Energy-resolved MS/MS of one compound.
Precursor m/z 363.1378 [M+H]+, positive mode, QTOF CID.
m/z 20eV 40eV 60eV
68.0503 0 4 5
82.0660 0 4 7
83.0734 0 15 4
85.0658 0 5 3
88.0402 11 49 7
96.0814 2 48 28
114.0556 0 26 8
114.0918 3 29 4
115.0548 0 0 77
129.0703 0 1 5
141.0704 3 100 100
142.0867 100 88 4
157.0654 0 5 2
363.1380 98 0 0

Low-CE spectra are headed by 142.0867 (C7H12NO2+); high-CE spectra are headed by 141.0704 (C11H9+).
Can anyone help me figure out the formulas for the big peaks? 142.0867 C7H12NO2+; 141.0704 C11H9+; 114.0918 C6H12NO+; 114.0556 C5H8NO2+; 96.0814 C6H10N+; 88.0402 C3H6NO2+; 83.0734 C5H9N+. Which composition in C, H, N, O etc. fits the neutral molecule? C18H22N2O4S. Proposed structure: Cc1ccc2ccccc2c1S(=O)(=O)NC1CCN(CC(=O)O)CC1.
